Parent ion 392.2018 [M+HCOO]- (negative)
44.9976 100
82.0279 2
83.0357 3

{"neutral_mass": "347.2031", "formula": "C19H29N3OS", "smiles": "Cc1cc(N2CCC(CNC(=O)CSC3CCCC3)CC2)ccn1", "instrument": "Orbitrap ID-X", "collision_energy": "60% (normalized)"}
